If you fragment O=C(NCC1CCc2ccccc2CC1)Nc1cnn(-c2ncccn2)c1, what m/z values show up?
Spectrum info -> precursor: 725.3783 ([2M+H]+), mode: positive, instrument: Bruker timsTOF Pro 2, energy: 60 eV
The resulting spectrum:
188.0573  100
363.1939  71
188.0527  20
159.1191  9
117.0691  8
162.0796  7
Ion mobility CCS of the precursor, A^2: 260.2
